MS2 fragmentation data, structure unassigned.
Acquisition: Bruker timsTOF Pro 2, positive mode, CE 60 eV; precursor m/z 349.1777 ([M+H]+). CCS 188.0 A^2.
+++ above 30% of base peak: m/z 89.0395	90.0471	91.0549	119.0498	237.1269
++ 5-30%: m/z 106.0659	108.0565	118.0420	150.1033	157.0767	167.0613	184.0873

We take [M+H]+, so the intact neutral weighs 349.1777 - 1.0073 = 348.1704 Da.
Against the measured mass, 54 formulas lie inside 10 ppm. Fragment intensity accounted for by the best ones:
C19H20N6O +1.6 ppm, 100%
C16H21FN6O2 -1.7 ppm, 100%
C17H25N4O2P -3.1 ppm, 100%
Parsimony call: C19H20N6O (+1.6 ppm, RDBE 13) beats C16H21FN6O2, which covers the fragments equally but needs more heteroatom kinds.
Main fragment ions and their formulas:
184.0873 C11H10N3+, loss of C8H11N3O
167.0613 C11H7N2+, loss of C8H14N4O
119.0498 C8H7O+, loss of C11H14N6
118.0420 C6H4N3+, loss of C13H17N3O
91.0549 C7H7+, loss of C12H14N6O; benzyl/tropylium
90.0471 C7H6+, loss of C12H15N6O
89.0395 C7H5+, loss of C12H16N6O
Fragments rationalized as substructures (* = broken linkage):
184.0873 *c1cccc(CNc2ccncn2)c1
119.0498 *Cc1cccc(C(*)=O)c1
91.0549 *Cc1cccc(*)c1
90.0471 *Cc1cccc(*)c1
Spectrum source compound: O=C(Nc1cc2n(n1)CCCC2)c1cccc(CNc2ccncn2)c1, C19H20N6O.
